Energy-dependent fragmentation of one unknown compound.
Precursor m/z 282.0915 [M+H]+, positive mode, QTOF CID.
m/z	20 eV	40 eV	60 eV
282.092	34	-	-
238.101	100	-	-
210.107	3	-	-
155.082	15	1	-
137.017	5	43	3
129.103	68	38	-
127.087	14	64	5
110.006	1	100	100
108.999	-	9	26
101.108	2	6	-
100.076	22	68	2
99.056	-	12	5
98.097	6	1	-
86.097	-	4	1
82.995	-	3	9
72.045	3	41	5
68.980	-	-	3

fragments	238.101 C11H16N3OS+; 137.017 C6H5N2S+; 100.076 C5H10NO+; 72.045 C3H6NO+
formula	C12H15N3O3S
smiles	CCN(CC)C(=O)Cn1nc(-c2cccs2)oc1=O
